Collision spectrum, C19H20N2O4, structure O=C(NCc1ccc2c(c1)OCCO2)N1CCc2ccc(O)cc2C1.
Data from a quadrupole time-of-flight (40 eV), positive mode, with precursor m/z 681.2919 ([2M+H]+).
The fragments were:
{"moz": [149.060, 150.093, 174.090, 176.070, 205.099, 341.150], "I": [39, 11, 7, 85, 28, 100], "ann": ["C9H9O2+", "", "C11H12NO+", "C10H10NO2+", "C11H13N2O2+", "C19H21N2O4+"]}
CCS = 254.5
